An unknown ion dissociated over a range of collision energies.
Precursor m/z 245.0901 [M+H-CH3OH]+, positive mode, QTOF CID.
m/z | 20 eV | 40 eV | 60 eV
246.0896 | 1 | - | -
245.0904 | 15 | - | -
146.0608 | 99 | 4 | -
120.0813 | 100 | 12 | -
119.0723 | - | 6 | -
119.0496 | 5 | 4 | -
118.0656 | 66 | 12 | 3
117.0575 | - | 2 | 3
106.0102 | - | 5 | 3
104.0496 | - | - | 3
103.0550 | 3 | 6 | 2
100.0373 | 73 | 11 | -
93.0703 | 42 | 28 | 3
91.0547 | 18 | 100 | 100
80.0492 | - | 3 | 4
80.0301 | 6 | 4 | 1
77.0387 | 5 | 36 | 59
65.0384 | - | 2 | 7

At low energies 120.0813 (C8H10N+) dominates the spectrum; 91.0547 (C7H7+) does so at high energies.
{"fragments": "146.0608 C9H8NO+, 120.0813 C8H10N+, 118.0656 C8H8N+, 100.0373 C2H5F3N+, 93.0703 C7H9+, 91.0547 C7H7+, 77.0387 C6H5+", "formula": "C12H15F3N2O2", "smiles": "N(CC(F)(F)F)C(=O)NCc1ccc(COC)cc1"}
